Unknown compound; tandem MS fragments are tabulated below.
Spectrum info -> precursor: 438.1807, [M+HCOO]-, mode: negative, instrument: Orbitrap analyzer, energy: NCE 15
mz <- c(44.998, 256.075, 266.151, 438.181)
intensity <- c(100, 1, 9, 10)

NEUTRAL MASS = 393.1819
PRECURSOR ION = C21H29ClN3O5-
FRAGMENTS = 266.151 C13H20N3O3-
FORMULA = C20H28ClN3O3
RDBE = 8
GROUPS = amide, alcohol, urea, benzene ring, piperidine, pyrrolidine, aryl chloride
SMILES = CC(=O)N1CCC(CNC(=O)N2CCC(O)(Cc3cccc(Cl)c3)C2)CC1
